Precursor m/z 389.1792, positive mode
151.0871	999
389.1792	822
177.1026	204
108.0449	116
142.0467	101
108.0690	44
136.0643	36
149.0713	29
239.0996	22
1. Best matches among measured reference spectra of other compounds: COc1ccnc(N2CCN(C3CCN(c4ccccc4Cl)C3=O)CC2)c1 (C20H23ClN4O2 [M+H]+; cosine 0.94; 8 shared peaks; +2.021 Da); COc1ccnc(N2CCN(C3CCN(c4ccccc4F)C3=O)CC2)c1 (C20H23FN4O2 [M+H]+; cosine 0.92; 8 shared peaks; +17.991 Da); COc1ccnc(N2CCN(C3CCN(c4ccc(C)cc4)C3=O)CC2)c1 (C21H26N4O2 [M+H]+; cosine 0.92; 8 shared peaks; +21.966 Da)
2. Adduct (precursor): [M+H]+
3. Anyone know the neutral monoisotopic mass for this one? 388.1711
4. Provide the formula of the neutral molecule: C20H22F2N4O2
5. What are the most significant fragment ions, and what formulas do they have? 177.1026 C10H13N2O+, 151.0871 C8H11N2O+, 142.0467 C7H6F2N+, 108.0449 C6H6NO+
6. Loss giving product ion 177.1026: C10H10F2N2O
7. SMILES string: COc1ccnc(N2CCN(C3CCN(c4c(F)cccc4F)C3=O)CC2)c1
8. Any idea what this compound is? 1-(2,6-difluorophenyl)-3-[4-(4-methoxypyridin-2-yl)piperazin-1-yl]pyrrolidin-2-one
9. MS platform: Bruker timsTOF Pro 2
10. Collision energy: 20/40/60 eV combined
11. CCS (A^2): 188.2
